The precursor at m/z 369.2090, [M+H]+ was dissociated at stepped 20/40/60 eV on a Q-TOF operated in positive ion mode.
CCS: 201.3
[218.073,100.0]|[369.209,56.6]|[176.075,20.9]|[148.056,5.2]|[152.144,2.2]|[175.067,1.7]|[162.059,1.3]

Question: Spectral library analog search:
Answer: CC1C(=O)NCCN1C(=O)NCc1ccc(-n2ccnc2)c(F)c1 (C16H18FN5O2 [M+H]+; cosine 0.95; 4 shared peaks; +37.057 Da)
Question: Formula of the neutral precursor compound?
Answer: C21H25FN4O
Question: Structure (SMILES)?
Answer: O=C(NCc1ccc(-n2ccnc2)c(F)c1)N1CCCC2(CC=CCC2)C1
